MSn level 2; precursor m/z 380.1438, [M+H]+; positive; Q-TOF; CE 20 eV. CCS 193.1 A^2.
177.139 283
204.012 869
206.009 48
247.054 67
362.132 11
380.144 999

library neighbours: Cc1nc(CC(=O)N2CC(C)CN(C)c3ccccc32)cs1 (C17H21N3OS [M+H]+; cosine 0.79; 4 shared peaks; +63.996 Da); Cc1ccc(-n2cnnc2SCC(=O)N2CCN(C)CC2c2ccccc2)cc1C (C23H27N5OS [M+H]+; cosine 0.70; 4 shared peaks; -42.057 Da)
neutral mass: 379.1354
candidate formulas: C20H26ClNO2S (-2.0 ppm), C21H21N3O2S (+2.8 ppm), C12H21N5O9 (+6.8 ppm); 109 CHNOPSFCl formulas within 10 ppm
formula: C21H21N3O2S
fragments: 204.012 C10H6NO2S+, 177.139 C11H17N2+
rdbe: 13
groups: amide; aniline nitrogen; benzene ring; pyridine; piperazine; thiophene
smiles: Cc1cccc(N2CCN(C(=O)c3ccc(-c4cccs4)[nH]c3=O)CC2)c1
